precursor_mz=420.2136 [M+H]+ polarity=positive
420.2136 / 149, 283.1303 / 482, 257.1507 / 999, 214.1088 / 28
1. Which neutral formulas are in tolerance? C22H25N7O2 (-1.5 ppm), C16H30ClF4N5O (-2.8 ppm), C22H27F6N (+3.7 ppm); 58 CHNOPSFCl formulas within 5 ppm
2. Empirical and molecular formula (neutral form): C22H25N7O2
3. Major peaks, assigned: 283.1303 C14H15N6O+, 257.1507 C13H17N6+
4. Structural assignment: COc1ccc(C)cc1NC(=O)N1CCN(c2ccc(Nc3ccccn3)nn2)CC1
5. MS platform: Orbitrap ID-X
6. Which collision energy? NCE 30
